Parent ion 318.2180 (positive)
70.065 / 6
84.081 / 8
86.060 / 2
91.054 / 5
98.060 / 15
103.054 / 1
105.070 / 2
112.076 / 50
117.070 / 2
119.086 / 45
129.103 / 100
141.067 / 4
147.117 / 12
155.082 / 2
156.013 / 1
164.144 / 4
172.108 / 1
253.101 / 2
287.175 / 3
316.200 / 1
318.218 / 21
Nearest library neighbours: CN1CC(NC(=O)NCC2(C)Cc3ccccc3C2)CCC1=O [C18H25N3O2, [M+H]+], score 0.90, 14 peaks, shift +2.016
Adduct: [M+H]+
MolecularFormula: C18H27N3O2
Notable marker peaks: 91.054 = benzyl/tropylium; 84.081 = tetrahydropyridinium (piperidine type)
In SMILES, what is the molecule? N1(C)CC(NC(=O)NC(C)Cc2cc(C)cc(C)c2)CCC1=O
Any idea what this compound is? 3-[1-(3,5-dimethylphenyl)propan-2-yl]-1-(1-methyl-6-oxopiperidin-3-yl)urea
MS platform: Bruker timsTOF Pro 2
Which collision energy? stepped 20/40/60 eV
Collision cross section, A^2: 171.9
